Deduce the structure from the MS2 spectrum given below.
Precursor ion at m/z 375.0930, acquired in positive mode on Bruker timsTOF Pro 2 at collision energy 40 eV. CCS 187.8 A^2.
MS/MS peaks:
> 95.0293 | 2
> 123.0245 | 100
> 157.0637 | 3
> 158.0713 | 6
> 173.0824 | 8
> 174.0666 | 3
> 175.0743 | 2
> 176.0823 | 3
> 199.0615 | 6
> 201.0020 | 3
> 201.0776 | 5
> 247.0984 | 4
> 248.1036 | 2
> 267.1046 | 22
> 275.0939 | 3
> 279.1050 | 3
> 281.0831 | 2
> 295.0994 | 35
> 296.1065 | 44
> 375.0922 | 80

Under [M+H]+, neutral M equals 375.0930 - 1.0073 = 374.0857 Da.
Candidates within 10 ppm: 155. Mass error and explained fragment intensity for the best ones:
C19H19ClN2O2S +0.4 ppm, 99%
C10H15FN10OS2 +0.4 ppm, 100%
C14H16F2N4O4S -0.8 ppm, 100%
C15H20FN2O4PS -2.2 ppm, 100%
C17H15FN4O3S +2.2 ppm, 100%
Tie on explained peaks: C17H15FN4O3S vs C10H15FN10OS2. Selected C17H15FN4O3S at +2.2 ppm, RDBE 12.
What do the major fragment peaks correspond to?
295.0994 C16H12FN4O+, loss of CH4O2S
279.1050 C16H12FN4+, loss of CH4O3S
267.1046 C15H12FN4+, loss of C2H4O3S
247.0984 C15H11N4+, loss of C2H5FO3S
201.0776 C10H9N4O+, loss of C7H7FO2S
199.0615 C10H7N4O+, loss of C7H9FO2S
173.0824 C9H9N4+, loss of C8H7FO3S
158.0713 C9H8N3+, loss of C8H8FNO3S
123.0245 C7H4FO+, loss of C10H12N4O2S
Structure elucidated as Cn1cnnc1-c1cccc(NC(=O)c2cc(S(C)(=O)=O)ccc2F)c1; its formula is C17H15FN4O3S.
